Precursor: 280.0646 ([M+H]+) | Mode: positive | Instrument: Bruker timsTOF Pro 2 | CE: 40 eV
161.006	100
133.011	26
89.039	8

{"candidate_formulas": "C7H12F3NO7 (+2.6 ppm), C13H13NO4S (+2.8 ppm), C9H12F2N3O3P (-4.0 ppm), C10H17NO4S2 (-9.2 ppm); 33 CHNOPSFCl formulas within 10 ppm", "formula": "C13H13NO4S", "smiles": "CC(O)(CNC(=O)c1csc2ccccc12)C(=O)O", "name": "3-[(1-benzothiophen-3-yl)formamido]-2-hydroxy-2-methylpropanoic acid"}
